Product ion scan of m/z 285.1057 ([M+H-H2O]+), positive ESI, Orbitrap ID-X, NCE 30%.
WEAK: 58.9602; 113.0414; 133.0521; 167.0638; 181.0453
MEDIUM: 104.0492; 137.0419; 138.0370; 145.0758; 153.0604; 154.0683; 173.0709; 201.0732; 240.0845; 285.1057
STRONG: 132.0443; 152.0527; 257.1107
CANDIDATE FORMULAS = C16H18N2O2S (+0.3 ppm), C24H14 (-1.9 ppm), C13H22ClF3S (+2.3 ppm); 22 CHNOPSFCl formulas within 5 ppm
FORMULA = C16H18N2O2S
SMILES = CCc1ccc(C(C)=NNC(=O)C(O)c2ccccc2)s1
